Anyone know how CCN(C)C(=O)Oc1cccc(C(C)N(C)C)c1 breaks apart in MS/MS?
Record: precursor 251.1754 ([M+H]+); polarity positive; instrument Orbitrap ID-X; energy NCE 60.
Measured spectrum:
46.065 231 C2H8N+
58.028 999 C2H4NO+
86.060 436 C4H8NO+
103.054 21 C8H7+
